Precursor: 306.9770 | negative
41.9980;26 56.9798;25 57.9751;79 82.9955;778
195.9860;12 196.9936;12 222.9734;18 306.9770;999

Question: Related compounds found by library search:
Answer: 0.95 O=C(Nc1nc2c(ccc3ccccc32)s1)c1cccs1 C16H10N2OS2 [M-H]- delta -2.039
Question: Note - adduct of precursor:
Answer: [M-H]-
Question: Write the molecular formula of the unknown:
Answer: C13H9ClN2OS2
Question: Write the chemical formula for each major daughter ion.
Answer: 82.9955 C4H3S-
Question: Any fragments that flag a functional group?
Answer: 41.9980 = cyanate
Question: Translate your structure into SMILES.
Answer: Cc1cc(Cl)cc2sc(NC(=O)c3cccs3)nc12
Question: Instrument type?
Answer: Orbitrap ID-X
Question: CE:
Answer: stepped or merged NCE 20/45/60
